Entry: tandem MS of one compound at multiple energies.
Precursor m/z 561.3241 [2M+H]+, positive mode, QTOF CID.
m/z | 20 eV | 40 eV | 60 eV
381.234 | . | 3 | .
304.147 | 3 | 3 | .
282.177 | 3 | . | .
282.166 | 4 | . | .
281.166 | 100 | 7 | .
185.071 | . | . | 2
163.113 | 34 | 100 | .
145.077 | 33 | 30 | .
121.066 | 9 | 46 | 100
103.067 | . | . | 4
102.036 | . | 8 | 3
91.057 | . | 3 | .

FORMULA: C15H21FN2O2
SMILES: CC(C)Oc1ccc(C(C)NC(=O)N2CC(F)C2)cc1
